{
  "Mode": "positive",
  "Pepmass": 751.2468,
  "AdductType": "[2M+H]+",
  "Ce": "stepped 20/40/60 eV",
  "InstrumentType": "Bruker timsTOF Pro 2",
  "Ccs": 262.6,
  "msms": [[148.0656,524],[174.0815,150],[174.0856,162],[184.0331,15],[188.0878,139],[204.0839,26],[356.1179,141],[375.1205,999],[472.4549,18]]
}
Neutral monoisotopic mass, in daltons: 375.1195
Which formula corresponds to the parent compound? C19H16F3N3O2
SMILES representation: O=C1Cc2cc(NC3CCN(c4ccccc4C(F)(F)F)C3=O)ccc2N1
